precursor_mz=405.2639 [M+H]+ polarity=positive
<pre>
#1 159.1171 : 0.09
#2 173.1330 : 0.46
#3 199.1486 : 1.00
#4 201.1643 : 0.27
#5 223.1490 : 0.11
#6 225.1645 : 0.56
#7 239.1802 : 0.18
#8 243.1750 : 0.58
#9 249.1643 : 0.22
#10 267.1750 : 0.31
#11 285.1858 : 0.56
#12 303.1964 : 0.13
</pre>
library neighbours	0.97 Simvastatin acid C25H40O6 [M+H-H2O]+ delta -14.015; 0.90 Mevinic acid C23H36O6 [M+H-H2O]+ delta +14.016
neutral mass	404.2563
candidate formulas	C17H36N6O3S (-0.8 ppm), C24H36O5 (+0.9 ppm), C15H30F2N10O (-1.5 ppm), C18H37N4O4P (+3.4 ppm), C12H31F3N10O2 (-4.3 ppm); 20 CHNOPSFCl formulas within 5 ppm
formula	C24H36O5
precursor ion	C24H37O5+
np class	Polyketides; Cyclic polyketides; Monacolins and Monacolin derivatives
groups	ester, lactone, alcohol
smiles	CCC(C)C(=O)OC1CC(C)C=C2C=CC(C)C(CCC3CC(O)CC(=O)O3)C21
name	lovastatin
instrument	Orbitrap ID-X
collision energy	NCE 20
